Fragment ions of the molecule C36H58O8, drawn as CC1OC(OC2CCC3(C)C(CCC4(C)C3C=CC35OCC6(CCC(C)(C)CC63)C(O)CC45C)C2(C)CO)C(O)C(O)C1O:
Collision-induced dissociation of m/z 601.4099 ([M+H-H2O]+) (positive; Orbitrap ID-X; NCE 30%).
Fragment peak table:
205.1585|100
75.0436|68
147.1164|41
437.3400|38
187.1479|34
601.4088|24
285.2210|22
223.1692|19
